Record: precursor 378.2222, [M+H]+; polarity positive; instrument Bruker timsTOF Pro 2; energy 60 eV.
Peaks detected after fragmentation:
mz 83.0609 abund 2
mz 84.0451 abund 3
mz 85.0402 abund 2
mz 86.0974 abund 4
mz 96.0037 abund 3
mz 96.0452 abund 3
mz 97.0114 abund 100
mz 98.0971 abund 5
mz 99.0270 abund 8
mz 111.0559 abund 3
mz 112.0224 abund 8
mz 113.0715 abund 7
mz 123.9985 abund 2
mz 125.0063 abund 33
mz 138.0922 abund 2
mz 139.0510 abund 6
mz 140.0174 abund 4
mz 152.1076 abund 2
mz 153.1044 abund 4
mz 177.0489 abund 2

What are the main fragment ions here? 125.0063 C6H5OS+, 113.0715 C5H9N2O+, 112.0224 C5H6NS+, 99.0270 C5H7S+, 97.0114 C5H5S+
Going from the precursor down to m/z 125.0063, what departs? C14H27N3O
Identify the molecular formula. C20H31N3O2S
Groups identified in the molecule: amide; lactam; tertiary amine; piperidine; thiophene
Write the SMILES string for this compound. CC(C)(C)C1NC(=O)CCC1NC(=O)c1ccc(CN2CCCCC2)s1
